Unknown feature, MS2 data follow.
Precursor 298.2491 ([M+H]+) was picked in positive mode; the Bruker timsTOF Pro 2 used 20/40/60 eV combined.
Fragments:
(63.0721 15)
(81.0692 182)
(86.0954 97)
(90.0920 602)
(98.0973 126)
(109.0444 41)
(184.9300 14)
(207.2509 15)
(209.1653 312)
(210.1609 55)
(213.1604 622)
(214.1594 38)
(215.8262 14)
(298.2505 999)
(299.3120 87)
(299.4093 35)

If [M+H]+ is correct, the neutral compound is 298.2491 - 1.0073 = 297.2418 Da.
10 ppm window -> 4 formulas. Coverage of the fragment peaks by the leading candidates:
C16H31N3O2 +0.7 ppm, 88%
C9H28FN9O +5.8 ppm, 75%
C12H27N9 +9.7 ppm, 61%
Final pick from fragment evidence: C16H31N3O2, at +0.7 ppm, RDBE 3.
Breaking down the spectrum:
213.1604 C11H21N2O2+, loss of piperidine (C5H11N)
209.1653 C12H21N2O+, loss of C4H11NO
98.0973 C6H12N+, loss of C10H20N2O2
90.0920 C4H12NO+, loss of C12H20N2O
81.0692 C6H9+, loss of C10H23N3O2
Structure: CCC(CO)NC(=O)NC1CCC(N2CCCCC2)CC1 (C16H31N3O2).
